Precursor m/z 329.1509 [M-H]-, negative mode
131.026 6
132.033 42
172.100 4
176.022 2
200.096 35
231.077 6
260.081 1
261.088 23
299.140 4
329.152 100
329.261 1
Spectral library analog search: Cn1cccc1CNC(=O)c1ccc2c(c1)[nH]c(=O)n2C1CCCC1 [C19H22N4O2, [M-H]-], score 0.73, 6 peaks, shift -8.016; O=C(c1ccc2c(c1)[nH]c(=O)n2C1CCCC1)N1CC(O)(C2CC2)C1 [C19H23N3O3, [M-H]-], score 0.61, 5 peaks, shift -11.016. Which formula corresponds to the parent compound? C18H22N2O4. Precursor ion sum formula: C18H21N2O4-. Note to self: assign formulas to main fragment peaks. 299.140 C17H19N2O3-, 261.088 C13H13N2O4-, 231.077 C12H11N2O3-, 200.096 C12H12N2O-, 132.033 C7H4N2O-, 131.026 C7H3N2O-. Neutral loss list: CH2O (formaldehyde) to 299.140. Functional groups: ester, benzene ring, imidazole. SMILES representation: CC1(COC(=O)c2ccc3c(c2)[nH]c(=O)n3C2CCCC2)COC1. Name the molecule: (3-methyloxetan-3-yl)methyl 1-cyclopentyl-2-oxo-2,3-dihydro-1H-1,3-benzodiazole-5-carboxylate. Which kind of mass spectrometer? Bruker timsTOF Pro 2. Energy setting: stepped 20/40/60 eV. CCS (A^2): 190.3.
